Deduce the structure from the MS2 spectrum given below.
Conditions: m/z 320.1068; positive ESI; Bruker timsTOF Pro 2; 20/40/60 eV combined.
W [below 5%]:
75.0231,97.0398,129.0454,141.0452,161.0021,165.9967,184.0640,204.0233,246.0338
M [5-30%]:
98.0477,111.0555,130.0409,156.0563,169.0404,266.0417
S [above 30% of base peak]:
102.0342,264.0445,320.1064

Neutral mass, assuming [M+H]+: 320.1068 - 1.0073 = 319.0995 Da.
Of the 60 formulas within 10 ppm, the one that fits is C15H17N3O3S (+1.4 ppm, RDBE 9).
Diagnostic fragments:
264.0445 C11H10N3O3S+, loss of butene (C4H8)
111.0555 C5H7N2O+, loss of C10H11NO2S
102.0342 C7H4N+, loss of C8H14N2O3S
98.0477 C4H6N2O+, loss of C11H12NO2S
97.0398 C4H5N2O+, loss of C11H13NO2S
The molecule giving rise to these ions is Cc1cc(N(CC(C)C)S(=O)(=O)c2cccc(C#N)c2)no1 (C15H17N3O3S).
